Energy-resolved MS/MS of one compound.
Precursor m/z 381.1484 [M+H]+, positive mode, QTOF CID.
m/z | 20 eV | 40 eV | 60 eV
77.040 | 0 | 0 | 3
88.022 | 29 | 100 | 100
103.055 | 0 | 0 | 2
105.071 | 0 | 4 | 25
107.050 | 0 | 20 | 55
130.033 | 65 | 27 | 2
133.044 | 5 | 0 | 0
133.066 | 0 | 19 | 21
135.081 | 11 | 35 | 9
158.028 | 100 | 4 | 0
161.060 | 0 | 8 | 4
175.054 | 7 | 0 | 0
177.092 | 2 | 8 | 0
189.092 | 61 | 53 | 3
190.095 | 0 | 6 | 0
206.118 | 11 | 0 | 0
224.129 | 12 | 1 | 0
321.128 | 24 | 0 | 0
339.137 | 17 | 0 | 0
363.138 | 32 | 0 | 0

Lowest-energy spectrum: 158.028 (C6H8NO2S+) on top. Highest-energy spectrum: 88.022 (C3H6NS+) on top.
Q: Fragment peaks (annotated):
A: 363.138 C18H23N2O4S+; 339.137 C16H23N2O4S+; 321.128 C16H21N2O3S+; 224.129 C12H18NO3+; 206.118 C12H16NO2+; 189.092 C12H13O2+; 158.028 C6H8NO2S+; 135.081 C9H11O+
Q: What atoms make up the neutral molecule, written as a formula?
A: C18H24N2O5S
Q: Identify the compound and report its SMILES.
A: CCOc1ccc(CC(CNC(=O)C2CSCN2C(C)=O)C(=O)O)cc1
